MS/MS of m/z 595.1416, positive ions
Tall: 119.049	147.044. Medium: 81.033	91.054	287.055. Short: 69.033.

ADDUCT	[M+H]+
NEUTRAL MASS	594.1373
FORMULA	C30H26O13
PRECURSOR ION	C30H27O13+
FRAGMENTS	287.055 C15H11O6+; 147.044 C9H7O2+; 119.049 C8H7O+; 91.054 C7H7+; 81.033 C5H5O+
CLASS	Phenylpropanoids and polyketides > Flavonoids > Flavonoid glycosides
SMILES	O=C(C=Cc1ccc(O)cc1)OCC1OC(Oc2c(-c3ccc(O)cc3)oc3cc(O)cc(O)c3c2=O)C(O)C(O)C1O
NAME	Tiliroside
REPORTED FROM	Quercus ilex, Phlomoides spectabilis and others
INSTRUMENT	Orbitrap ID-X
COLLISION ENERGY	60% (normalized)
